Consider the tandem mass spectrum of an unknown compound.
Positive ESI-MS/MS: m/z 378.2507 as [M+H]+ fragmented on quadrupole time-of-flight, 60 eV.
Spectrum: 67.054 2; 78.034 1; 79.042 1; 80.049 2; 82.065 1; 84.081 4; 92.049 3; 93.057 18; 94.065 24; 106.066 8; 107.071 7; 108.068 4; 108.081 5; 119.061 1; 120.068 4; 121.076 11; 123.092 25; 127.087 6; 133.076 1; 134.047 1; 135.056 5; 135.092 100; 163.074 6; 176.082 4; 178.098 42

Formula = C19H31N5O3
Groups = aniline nitrogen, urea, carbamate, pyridine, piperidine
Smiles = CN(C)c1ccc(CNC(=O)N2CCCC(NC(=O)OC(C)(C)C)C2)cn1
